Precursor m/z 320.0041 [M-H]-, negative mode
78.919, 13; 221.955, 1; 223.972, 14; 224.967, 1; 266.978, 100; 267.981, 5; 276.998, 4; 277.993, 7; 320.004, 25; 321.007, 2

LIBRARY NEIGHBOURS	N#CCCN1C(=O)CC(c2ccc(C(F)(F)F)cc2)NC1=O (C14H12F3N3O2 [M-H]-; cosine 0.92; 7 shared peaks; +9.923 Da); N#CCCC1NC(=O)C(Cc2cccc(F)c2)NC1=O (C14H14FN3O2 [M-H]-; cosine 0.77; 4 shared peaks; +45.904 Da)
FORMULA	C13H12BrN3O2
SMILES	N#CCCN1C(=O)CC(c2cccc(Br)c2)NC1=O
INSTRUMENT	Bruker timsTOF Pro 2
COLLISION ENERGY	stepped 20/40/60 eV
CCS	164.5
